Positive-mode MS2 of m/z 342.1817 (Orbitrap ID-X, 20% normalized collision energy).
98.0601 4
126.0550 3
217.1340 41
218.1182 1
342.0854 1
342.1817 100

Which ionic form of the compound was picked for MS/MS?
[M+H]+
Candidate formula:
C19H23N3O3
Structure, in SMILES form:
Cc1oc2nc3c(c(NC(=O)CN4CCCC4=O)c2c1C)CCCC3
Common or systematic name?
Coluracetam
